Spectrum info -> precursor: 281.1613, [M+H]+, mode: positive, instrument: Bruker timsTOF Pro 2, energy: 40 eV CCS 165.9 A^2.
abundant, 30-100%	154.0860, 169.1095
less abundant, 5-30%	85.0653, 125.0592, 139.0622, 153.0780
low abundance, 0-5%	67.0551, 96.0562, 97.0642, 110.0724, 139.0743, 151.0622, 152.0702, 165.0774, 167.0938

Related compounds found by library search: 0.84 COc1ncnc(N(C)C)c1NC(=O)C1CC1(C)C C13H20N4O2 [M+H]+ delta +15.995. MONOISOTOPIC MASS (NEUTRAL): 280.1535. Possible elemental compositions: C13H20N4O3 (+1.7 ppm), C8H21ClN8O (+4.8 ppm), C13H23ClF2N2 (+8.0 ppm); 11 CHNOPSFCl formulas within 10 ppm. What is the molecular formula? C13H20N4O3. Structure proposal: COc1ncnc(N(C)C)c1NC(=O)C1CCOCC1.
